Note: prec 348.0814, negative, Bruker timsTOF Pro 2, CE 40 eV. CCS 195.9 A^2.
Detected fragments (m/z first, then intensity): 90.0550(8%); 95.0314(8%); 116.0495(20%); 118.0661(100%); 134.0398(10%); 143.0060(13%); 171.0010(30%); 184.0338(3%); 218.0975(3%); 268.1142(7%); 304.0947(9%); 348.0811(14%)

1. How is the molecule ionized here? [M-H]-
2. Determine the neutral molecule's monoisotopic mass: 349.0881
3. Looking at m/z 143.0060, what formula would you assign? C7H5ClF-
4. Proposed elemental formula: C18H17ClFNO3
5. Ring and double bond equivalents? 10
6. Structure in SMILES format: O=C(O)c1ccc(CN2CCOC(c3ccc(F)c(Cl)c3)C2)cc1
7. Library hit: 4-{[2-(3-chloro-4-fluorophenyl)morpholin-4-yl]methyl}benzoic acid
